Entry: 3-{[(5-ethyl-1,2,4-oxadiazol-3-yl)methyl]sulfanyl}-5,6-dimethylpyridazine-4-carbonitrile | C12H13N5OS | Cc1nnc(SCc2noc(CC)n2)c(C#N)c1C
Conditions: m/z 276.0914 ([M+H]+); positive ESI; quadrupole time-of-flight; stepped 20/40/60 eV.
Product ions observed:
{92.050, 3} (C6H6N+)
{93.975, 6}
{105.045, 4} (C6H5N2+)
{119.061, 4}
{133.064, 4}
{134.072, 20} (C7H8N3+)
{151.033, 12} (C7H7N2S+)
{165.036, 4}
{166.044, 48} (C7H8N3S+)
{168.040, 3}
{176.028, 7} (C8H6N3S+)
{178.044, 18} (C8H8N3S+)
{179.043, 4}
{187.086, 4}
{191.042, 3}
{203.039, 15} (C9H7N4S+)
{220.066, 100} (C9H10N5S+)
{258.081, 15} (C12H12N5S+)
{276.092, 16} (C12H14N5OS+)
CCS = 160.9
